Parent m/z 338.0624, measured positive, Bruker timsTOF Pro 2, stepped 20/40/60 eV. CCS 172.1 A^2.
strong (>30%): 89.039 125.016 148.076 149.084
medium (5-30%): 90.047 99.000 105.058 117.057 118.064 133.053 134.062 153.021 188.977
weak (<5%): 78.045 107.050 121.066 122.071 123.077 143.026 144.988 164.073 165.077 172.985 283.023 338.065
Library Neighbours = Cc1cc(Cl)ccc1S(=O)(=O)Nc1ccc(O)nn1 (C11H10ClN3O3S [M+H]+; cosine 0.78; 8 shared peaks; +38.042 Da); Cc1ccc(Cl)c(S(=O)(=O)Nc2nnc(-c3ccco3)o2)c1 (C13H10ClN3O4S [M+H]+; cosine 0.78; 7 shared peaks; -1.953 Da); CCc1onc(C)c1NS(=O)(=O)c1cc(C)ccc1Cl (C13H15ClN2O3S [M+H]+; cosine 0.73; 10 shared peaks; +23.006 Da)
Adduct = [M+H-CH3OH]+
Neutral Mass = 369.0802
Formula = C17H20ClNO4S
Smiles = COCC(NS(=O)(=O)c1cc(C)ccc1Cl)c1cccc(OC)c1
Name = 2-chloro-N-[2-methoxy-1-(3-methoxyphenyl)ethyl]-5-methylbenzene-1-sulfonamide
